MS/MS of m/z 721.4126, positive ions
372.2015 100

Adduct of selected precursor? [2M+Na]+
Write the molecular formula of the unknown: C17H27N5O3
Compound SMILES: O=C(NCCCn1cccn1)N1CCC(C(=O)N2CCOCC2)CC1
Any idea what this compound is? 4-(morpholine-4-carbonyl)-N-[3-(1H-pyrazol-1-yl)propyl]piperidine-1-carboxamide
MS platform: Bruker timsTOF Pro 2
Energy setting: 40 eV
CCS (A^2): 261.6
